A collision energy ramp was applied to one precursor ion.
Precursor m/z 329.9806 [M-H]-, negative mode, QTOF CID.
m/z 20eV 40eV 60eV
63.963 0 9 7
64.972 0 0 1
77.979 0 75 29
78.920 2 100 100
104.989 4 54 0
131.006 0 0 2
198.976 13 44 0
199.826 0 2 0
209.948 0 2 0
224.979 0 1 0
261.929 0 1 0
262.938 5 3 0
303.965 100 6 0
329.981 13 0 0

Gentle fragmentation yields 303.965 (C10H11BrNO3S-) as the main ion, while stronger fragmentation makes 78.920 (Br-) the main ion.
1. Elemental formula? C12H14BrNO3S
2. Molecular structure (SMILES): c1(Br)ccc(OC)cc1CS(=O)(=O)NC(C)C#C
